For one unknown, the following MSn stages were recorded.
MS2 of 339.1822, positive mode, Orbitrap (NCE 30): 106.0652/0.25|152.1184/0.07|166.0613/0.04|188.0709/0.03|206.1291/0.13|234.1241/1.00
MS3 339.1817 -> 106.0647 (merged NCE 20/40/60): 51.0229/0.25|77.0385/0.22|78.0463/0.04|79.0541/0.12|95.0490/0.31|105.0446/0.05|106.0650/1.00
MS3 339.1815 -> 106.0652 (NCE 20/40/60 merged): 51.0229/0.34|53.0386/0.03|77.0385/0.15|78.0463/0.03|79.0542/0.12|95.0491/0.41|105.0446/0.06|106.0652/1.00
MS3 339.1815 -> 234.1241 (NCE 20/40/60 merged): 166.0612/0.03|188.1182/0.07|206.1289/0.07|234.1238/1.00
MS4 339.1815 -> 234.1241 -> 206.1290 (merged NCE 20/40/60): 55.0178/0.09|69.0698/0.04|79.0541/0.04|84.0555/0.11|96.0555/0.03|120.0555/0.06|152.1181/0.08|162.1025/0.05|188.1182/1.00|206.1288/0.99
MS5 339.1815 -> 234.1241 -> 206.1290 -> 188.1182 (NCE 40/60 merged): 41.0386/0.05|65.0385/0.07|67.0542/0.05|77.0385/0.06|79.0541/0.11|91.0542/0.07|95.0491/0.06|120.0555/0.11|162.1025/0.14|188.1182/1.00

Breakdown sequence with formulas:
C19H23N4O2+ -(C12H15N3O2)-> C7H8N+
C19H23N4O2+ -(C12H15N3O2)-> C7H8N+
C19H23N4O2+ -(C7H7N)-> C12H16N3O2+ -(CO)-> C11H16N3O+ -(H2O)-> C11H14N3+
1. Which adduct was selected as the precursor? [M+H]+
2. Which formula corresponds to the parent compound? C19H22N4O2
3. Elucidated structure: O=C(Nc1cc(C2CCCC2)[nH]n1)C1CC(=O)N(c2ccccc2)C1
